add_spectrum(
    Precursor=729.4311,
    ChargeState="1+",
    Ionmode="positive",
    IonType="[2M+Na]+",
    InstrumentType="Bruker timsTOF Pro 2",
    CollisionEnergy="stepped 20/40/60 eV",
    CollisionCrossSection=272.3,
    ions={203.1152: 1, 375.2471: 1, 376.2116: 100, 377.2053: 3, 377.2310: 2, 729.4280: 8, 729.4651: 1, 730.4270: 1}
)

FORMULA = C20H27N5O
FRAGMENTS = 376.2116 C20H27N5NaO+
SMILES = O=C(c1ccc(N2CCCCCC2)nc1)N1CCCC(c2ccn[nH]2)C1
